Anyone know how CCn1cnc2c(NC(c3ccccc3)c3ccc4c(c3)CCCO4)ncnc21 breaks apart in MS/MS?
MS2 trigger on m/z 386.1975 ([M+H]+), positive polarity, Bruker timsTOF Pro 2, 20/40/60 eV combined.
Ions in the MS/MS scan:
152.063 (3)
165.071 (4)
166.077 (2)
167.086 (9)
177.070 (6)
181.065 (2)
182.073 (3)
195.081 (10)
223.112 (100)
Ion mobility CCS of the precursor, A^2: 199.7
